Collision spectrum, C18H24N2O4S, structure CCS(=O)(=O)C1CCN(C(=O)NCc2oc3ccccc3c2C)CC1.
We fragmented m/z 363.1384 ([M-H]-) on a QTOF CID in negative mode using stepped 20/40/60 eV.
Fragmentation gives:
63.9622	6
93.0015	54
103.0552	3
131.0505	24
148.0440	6
158.0611	4
186.0559	28
363.1382	100
Ion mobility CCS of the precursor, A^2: 184.0
